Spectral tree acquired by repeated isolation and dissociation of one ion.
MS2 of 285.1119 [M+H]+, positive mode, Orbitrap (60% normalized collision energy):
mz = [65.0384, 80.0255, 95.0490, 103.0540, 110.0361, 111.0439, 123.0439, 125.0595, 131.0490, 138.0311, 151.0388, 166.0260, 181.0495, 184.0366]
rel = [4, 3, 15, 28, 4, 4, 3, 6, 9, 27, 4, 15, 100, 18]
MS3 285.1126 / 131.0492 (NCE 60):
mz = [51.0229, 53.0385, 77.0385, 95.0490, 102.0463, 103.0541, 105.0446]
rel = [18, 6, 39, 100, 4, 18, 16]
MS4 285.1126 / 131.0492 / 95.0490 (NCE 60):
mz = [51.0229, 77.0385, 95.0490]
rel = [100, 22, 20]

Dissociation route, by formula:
C17H17O4+, minus C8H10O3 gives C9H7O+, minus C3 gives C6H7O+
{"formula": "C17H16O4", "class": "Phenylpropanoids and polyketides > Linear 1,3-diarylpropanoids > Chalcones and dihydrochalcones", "np_class": "Shikimates and Phenylpropanoids / Flavonoids / Chalcones", "smiles": "COc1cc(O)c(C(=O)C=Cc2ccccc2)c(OC)c1", "name": "Flavokawain b"}
